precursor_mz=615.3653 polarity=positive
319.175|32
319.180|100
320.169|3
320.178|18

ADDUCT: [2M+Na]+
FORMULA: C19H24N2O
GROUPS: urea, benzene ring
NAME: 3-[(2,4-dimethylphenyl)methyl]-3-methyl-1-(2-phenylethyl)urea
SMILES: c1(CCNC(=O)N(C)Cc2ccc(C)cc2C)ccccc1
INSTRUMENT: Bruker timsTOF Pro 2
COLLISION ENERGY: 20 eV
CCS: 243.6
